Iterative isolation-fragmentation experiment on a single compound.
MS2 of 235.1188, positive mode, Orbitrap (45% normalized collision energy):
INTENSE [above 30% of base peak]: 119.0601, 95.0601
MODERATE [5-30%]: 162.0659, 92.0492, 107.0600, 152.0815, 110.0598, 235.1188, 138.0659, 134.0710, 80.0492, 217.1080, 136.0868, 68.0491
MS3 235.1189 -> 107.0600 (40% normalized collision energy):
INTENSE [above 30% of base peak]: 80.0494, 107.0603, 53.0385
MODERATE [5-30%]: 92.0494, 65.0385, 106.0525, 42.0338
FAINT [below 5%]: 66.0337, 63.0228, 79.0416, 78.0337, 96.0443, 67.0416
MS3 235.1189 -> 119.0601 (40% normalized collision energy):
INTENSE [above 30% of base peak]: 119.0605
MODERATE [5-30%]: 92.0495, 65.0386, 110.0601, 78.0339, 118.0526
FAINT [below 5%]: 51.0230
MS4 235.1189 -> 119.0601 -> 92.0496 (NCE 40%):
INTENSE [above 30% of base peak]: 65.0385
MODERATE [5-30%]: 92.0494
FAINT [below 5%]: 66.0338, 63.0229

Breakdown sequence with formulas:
C11H15N4O2+ -(C5H8N2O2)-> C6H7N2+
1. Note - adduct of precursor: [M+H]+
2. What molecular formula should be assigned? C11H14N4O2
3. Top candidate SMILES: CCc1nccn1-c1c(C(=O)O)c(C)nn1C
